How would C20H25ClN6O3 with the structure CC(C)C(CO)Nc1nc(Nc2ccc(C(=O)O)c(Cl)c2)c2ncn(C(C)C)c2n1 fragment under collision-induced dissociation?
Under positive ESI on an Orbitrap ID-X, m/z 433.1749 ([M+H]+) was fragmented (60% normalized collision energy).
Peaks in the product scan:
305.0545 100
261.0647 39
288.0281 27
287.0441 23
244.0384 22
134.0460 14
109.0507 12
317.0546 12
